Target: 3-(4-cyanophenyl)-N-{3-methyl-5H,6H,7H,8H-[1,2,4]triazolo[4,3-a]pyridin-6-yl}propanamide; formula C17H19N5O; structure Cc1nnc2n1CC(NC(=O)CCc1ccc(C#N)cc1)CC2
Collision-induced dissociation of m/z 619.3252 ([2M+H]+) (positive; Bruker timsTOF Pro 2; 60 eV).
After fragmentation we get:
Peak m/z	relative abundance
130.065	0.026
136.088	0.365
153.114	0.129
154.098	0.190
310.167	1.000
Ion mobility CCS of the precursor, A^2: 228.6
